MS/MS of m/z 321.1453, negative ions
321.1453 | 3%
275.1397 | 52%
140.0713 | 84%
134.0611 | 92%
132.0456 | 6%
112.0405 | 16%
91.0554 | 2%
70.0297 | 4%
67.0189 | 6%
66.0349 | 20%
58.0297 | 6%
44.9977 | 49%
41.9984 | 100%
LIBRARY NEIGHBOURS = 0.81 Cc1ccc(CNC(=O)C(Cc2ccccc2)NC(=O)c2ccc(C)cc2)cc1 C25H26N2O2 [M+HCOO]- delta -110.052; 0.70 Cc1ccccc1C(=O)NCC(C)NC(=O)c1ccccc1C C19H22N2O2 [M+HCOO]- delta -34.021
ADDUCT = [M+HCOO]-
NEUTRAL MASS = 276.1474
FORMULA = C15H20N2O3
FRAGMENTS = 275.1397 C15H19N2O3-, 140.0713 C7H10NO2-, 134.0611 C8H8NO-, 132.0456 C8H6NO-, 112.0405 C5H6NO2-, 66.0349 C4H4N-, 58.0297 C2H4NO-, 41.9984 CNO-
NEUTRAL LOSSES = CH2O2 (formic acid from the adduct) to 275.1397
SMILES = O=C(NCCC1(O)CCC1)Nc1cccc2c1CCO2
INSTRUMENT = Orbitrap ID-X, MSn scans merged into one pseudo-MS2
COLLISION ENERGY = NCE 15/20/40/60 merged
